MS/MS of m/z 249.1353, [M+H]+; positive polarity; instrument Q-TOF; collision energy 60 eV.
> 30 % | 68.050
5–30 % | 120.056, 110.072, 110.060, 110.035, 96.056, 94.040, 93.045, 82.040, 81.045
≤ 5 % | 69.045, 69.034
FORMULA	C12H16N4O2
FRAGMENTS	120.056 C6H6N3+, 110.035 C4H4N3O+, 68.050 C4H6N+
SMILES	CCn1cc(NC(=O)Cc2c(C)noc2C)cn1
